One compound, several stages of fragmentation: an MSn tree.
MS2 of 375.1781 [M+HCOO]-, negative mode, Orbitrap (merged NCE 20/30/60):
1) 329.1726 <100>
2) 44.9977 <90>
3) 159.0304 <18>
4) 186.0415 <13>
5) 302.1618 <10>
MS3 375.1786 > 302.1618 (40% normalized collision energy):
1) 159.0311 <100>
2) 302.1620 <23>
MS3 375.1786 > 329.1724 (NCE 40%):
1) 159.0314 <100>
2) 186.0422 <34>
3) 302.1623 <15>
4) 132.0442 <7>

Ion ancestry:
C17H23N6O4- -(C2H3NO2)-> C15H20N5O2-
C17H23N6O4- -(CH2O2)-> C16H21N6O2-
Give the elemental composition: C16H22N6O2. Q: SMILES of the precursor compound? c1nn(-c2ncccn2)cc1NC(=O)N1CCC(C)(COC)CC1.
